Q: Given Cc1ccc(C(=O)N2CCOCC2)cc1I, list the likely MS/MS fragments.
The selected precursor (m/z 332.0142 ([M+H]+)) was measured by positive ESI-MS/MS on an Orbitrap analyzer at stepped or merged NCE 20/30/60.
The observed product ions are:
**intense (>30%)** 90.0465 244.9462 332.0142
**moderate (5-30%)** 216.9520 234.9627
**faint (<5%)** 89.0387 118.0416
